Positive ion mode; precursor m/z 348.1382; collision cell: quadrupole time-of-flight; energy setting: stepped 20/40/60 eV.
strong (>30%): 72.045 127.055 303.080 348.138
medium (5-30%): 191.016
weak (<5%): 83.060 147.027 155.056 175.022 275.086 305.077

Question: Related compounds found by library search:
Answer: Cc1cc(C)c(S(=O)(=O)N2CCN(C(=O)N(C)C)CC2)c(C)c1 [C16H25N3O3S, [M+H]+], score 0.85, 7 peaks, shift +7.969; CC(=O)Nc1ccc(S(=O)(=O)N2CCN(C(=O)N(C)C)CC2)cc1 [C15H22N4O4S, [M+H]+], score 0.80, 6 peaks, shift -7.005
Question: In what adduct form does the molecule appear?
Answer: [M+H]+
Question: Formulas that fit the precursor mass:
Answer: C17H21N3O3S (+1.6 ppm), C14H25ClF3NOS (+3.4 ppm), C10H26N3O6PS (+8.4 ppm), C14H22F5NOS (-9.5 ppm), C9H22FN5O6S (+9.9 ppm); 72 CHNOPSFCl formulas within 10 ppm
Question: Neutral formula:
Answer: C17H21N3O3S
Question: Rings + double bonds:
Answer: 9
Question: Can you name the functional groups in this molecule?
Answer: sulfonamide; urea; benzene ring; piperazine
Question: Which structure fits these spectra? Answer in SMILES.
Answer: O=S(=O)(c1ccc2ccccc2c1)N1CCN(C(=O)N(C)C)CC1
